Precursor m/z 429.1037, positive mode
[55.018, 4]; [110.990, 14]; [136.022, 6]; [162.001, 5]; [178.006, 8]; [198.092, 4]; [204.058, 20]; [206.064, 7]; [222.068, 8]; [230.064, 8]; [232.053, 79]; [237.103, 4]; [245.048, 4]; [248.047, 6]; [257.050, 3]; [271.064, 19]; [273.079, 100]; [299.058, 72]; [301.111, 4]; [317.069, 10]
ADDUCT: [M+H]+
FORMULA: C22H21ClN2O3S
FRAGMENTS: 299.058 C16H12ClN2O2+; 273.079 C15H14ClN2O+; 271.064 C15H12ClN2O+; 232.053 C13H11ClNO+; 204.058 C12H11ClN+
SMILES: CCOC(=O)C1=C(N)N(c2ccc(Cl)cc2)C2=C(C(=O)CCC2)C1c1cccs1
INSTRUMENT: Orbitrap ID-X
COLLISION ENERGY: NCE 60%
